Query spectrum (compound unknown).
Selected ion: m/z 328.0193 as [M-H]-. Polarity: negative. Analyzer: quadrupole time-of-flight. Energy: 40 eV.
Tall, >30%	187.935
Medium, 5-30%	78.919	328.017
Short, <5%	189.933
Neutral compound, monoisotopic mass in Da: 329.0263. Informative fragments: 78.919 = bromide. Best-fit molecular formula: C13H16BrNO4. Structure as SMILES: O=C(O)CC1(NC(=O)c2coc(Br)c2)CCCCC1.
